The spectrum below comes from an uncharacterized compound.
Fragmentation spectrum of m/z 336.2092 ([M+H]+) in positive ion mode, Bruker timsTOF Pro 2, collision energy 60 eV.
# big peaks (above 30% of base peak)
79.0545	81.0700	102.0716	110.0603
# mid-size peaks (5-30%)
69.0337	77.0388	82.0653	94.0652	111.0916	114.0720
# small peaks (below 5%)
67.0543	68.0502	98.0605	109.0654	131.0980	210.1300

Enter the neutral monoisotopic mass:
335.2009
Give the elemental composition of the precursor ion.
C18H27FN3O2+
Dominant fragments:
114.0720 C6H9FN+; 110.0603 C6H8NO+; 102.0716 C5H9FN+; 94.0652 C6H8N+; 82.0653 C5H8N+; 81.0700 C6H9+; 79.0545 C6H7+; 69.0337 C4H5O+
Assignment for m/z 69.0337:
C4H5O+
What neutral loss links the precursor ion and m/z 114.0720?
C12H18N2O2
Composition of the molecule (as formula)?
C18H26FN3O2
Calculate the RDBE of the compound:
7
What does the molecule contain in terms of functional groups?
amide; tertiary amine; pyrrolidine
In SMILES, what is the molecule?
Cc1nc(CN2CC(F)CC2CNC(=O)C2CC2C2CC2)oc1C
